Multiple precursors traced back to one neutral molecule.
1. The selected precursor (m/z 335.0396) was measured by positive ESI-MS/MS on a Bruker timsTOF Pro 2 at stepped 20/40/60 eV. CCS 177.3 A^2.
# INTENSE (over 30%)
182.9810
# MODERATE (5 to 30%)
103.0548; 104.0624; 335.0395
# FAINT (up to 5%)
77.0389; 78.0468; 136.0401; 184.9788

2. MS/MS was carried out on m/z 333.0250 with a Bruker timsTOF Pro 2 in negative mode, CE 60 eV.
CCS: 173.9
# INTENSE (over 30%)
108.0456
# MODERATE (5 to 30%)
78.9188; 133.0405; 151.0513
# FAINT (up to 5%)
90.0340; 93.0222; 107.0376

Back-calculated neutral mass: 334.0323 from 335.0396 as [M+H]+, 334.0323 from 333.0250 as [M-H]-.
Formula: C15H15BrN2O2
Fragments: from the [M+H]+ precursor, 182.9810 C8H8Br+, 104.0624 C8H8+, 103.0548 C8H7+
Smiles: c1(Br)ccc(CNC(=O)c2c[nH]c(C)cc2=O)c(C)c1
